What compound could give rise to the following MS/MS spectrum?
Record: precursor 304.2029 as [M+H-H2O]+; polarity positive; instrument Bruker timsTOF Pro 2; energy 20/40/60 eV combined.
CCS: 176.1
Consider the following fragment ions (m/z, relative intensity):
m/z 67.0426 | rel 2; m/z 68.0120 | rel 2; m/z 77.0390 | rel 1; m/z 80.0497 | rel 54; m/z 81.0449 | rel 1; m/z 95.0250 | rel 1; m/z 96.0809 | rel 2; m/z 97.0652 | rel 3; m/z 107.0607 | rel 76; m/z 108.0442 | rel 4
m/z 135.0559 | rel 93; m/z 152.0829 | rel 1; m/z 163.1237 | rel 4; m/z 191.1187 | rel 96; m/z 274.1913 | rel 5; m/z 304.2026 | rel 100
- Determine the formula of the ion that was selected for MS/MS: C17H26N3O2+
- The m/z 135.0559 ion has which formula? C7H7N2O+
- Best-fit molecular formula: C17H27N3O3
- Substructures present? amide; alcohol; pyrazole
- Write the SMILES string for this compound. CCC(C)n1ncc(C(=O)NCC2(O)CCOCC2)c1C1CC1
